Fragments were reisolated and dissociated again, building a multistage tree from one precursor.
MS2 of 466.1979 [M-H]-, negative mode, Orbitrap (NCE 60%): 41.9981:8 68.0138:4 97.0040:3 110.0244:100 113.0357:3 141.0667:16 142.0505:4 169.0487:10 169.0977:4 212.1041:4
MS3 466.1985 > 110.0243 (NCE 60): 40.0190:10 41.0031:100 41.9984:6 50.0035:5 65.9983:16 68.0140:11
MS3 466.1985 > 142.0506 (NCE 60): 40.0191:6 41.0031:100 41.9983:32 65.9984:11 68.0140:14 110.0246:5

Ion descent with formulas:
C22H29FN3O7- -(C17H25FN2O5)-> C5H4NO2-
C22H29FN3O7- -(C16H21FN2O4)-> C6H8NO3-
{"formula": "C22H30FN3O7", "smiles": "COC(=O)CC(NC(=O)C(C)NC(=O)C(NC(=O)OCc1ccccc1)C(C)C)C(=O)CF"}
